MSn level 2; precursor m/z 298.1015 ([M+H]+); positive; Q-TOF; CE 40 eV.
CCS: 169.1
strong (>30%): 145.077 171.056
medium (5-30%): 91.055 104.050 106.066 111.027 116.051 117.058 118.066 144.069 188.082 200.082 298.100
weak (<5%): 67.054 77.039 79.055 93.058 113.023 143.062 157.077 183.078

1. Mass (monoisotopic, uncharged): 297.0936
2. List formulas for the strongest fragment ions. 200.082 C11H10N3O+; 188.082 C10H10N3O+; 171.056 C10H7N2O+; 145.077 C9H9N2+; 144.069 C9H8N2+; 143.062 C9H7N2+; 111.027 C6H7S+; 77.039 C6H5+
3. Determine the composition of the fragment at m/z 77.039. C6H5+
4. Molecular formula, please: C16H15N3OS
5. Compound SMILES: O=C(NCCc1cccs1)c1cncn1-c1ccccc1
